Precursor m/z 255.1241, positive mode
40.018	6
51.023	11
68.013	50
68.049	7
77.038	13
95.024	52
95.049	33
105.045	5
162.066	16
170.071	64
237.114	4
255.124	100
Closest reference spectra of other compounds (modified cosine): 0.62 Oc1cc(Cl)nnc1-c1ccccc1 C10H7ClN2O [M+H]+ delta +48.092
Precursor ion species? [M+H]+
Candidate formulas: C14H14N4O (+0.2 ppm), C6H16ClFN8 (-0.9 ppm), C10H19FO6 (+1.0 ppm); 6 CHNOPSFCl formulas within 5 ppm
Identify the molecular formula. C14H14N4O
Are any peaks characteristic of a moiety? 77.038 = phenyl
Detected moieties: amide; benzene ring; pyrimidine
SMILES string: Nc1nc(C2CC2)ncc1C(=O)Nc1ccccc1
Instrument: Orbitrap ID-X, MSn scans merged into one pseudo-MS2
Which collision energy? stepped or merged NCE 20/40/45/60
